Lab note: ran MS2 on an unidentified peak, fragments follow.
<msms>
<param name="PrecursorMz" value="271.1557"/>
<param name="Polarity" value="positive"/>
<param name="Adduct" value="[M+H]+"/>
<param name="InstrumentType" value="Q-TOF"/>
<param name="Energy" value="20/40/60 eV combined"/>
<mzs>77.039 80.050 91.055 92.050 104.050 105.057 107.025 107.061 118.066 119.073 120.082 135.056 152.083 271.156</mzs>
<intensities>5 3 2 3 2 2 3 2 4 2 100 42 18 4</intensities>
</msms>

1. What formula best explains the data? C15H18N4O
2. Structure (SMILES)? c1cncc(C)c1CCNC(=O)c1cn2c(n1)CCC2
